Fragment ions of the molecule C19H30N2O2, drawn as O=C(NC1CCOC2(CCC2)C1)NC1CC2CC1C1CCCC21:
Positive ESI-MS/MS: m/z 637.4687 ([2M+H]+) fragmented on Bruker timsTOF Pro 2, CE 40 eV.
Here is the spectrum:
74.0591 : 3 "C3H8NO+"
125.0960 : 12 "C8H13O+"
142.1231 : 100 "C8H16NO+"
195.1496 : 24 "C11H19N2O+"
319.2375 : 70 "C19H31N2O2+"
